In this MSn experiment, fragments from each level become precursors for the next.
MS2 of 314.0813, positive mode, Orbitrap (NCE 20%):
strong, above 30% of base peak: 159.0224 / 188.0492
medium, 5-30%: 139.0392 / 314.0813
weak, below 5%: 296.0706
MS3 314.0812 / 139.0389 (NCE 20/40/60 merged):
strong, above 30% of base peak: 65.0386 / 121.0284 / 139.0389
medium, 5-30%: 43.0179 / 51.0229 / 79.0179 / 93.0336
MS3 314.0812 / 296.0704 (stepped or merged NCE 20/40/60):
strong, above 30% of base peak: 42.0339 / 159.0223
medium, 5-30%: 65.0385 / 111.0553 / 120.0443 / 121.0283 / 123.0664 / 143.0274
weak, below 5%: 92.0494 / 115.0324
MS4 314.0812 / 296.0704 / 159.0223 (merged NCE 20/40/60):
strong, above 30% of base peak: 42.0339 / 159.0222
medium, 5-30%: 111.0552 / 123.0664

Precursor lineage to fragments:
C12H16N3O5S+, minus C5H9N3O2S gives C7H7O3+
C12H16N3O5S+, minus H2O gives C12H14N3O4S+, minus C7H7NO2 gives C5H7N2O2S+
1. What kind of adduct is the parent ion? [M+H]+
2. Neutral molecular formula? C12H15N3O5S
3. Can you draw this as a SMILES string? Cc1n[nH]c(C)c1S(=O)(=O)NCc1cc(C(=O)O)c(C)o1
